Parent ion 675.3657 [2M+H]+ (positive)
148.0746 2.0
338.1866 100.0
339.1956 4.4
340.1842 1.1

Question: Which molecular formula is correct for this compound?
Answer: C20H23N3O2
Question: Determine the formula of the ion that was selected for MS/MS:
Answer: C40H47N6O4+
Question: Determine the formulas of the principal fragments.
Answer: 338.1866 C20H24N3O2+
Question: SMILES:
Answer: C1(c2ccccc2C)C(=O)NCCN1C(=O)c1ccc(N(C)C)cc1
Question: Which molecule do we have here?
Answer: 4-[4-(dimethylamino)benzoyl]-3-(2-methylphenyl)piperazin-2-one
Question: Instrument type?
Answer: Bruker timsTOF Pro 2
Question: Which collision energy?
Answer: 20 eV
Question: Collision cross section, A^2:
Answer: 265.1
